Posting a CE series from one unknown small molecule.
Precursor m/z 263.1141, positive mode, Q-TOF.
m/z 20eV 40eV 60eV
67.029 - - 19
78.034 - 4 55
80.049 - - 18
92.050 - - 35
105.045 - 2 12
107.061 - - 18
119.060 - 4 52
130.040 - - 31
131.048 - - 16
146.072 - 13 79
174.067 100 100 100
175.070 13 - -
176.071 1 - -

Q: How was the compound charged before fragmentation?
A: [M+H]+
Q: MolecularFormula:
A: C12H14N4O3
Q: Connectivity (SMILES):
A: COC(=O)CNC(=O)c1cnn2c(C)cc(C)nc12
Q: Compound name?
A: methyl 2-({5,7-dimethylpyrazolo[1,5-a]pyrimidin-3-yl}formamido)acetate
